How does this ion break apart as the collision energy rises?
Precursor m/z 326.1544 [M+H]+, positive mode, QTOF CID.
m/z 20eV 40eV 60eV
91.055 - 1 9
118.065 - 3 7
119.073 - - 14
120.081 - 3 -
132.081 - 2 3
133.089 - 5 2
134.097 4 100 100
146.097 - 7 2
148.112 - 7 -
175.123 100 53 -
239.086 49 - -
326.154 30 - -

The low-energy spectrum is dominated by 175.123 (C11H15N2+), the high-energy spectrum by 134.097 (C9H12N+).
Assign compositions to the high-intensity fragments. 239.086 C11H15N2O2S+; 175.123 C11H15N2+; 134.097 C9H12N+; 119.073 C8H9N+. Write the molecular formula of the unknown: C15H23N3O3S. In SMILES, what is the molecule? C1CN(S(=O)(=O)N2CCN(c3cccc(C)c3)CC2)CCO1.
